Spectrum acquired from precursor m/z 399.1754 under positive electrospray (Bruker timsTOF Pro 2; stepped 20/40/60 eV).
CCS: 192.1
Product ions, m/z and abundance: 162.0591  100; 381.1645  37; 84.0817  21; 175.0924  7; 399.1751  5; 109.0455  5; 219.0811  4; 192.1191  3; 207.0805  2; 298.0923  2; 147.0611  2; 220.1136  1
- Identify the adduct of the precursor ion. [M+H]+
- Which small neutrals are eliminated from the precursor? H2O (water) to 381.1645
- Top-ranked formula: C19H27FN2O4S
- Does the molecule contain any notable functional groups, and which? amide, alcohol, sulfonamide, benzene ring, piperidine, aryl fluoride
- Resolved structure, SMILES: CS(=O)(=O)N1CCCCC1C(=O)N1CCC(O)(Cc2ccc(F)cc2)CC1
- Which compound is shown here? 4-[(4-fluorophenyl)methyl]-1-(1-methanesulfonylpiperidine-2-carbonyl)piperidin-4-ol
